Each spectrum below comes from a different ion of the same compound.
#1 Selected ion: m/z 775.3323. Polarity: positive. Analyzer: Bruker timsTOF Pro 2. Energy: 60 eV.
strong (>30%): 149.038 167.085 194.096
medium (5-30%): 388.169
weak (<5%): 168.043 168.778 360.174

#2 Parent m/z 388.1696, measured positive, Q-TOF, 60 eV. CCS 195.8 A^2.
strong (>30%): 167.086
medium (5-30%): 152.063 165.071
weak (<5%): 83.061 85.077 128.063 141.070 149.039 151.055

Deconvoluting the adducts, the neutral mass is 387.1625 from 775.3323 as [2M+H]+; 387.1623 from 388.1696 as [M+H]+.
formula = C20H25N3O3S
fragments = from the [M+H]+ precursor, 167.086 C13H11+, 165.071 C13H9+, 152.063 C12H8+, 85.077 C4H9N2+
smiles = c1ccccc1-c1ccc(CC(=O)N2CCN(S(=O)(=O)N(C)C)CC2)cc1
